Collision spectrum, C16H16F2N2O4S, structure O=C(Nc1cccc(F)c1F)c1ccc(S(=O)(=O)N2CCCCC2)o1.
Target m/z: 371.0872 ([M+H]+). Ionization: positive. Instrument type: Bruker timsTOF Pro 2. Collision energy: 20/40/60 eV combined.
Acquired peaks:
77.040 : 9
83.086 : 17
84.082 : 49
117.072 : 15
119.085 : 9
122.096 : 15
371.087 : 100
Collision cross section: 195.3
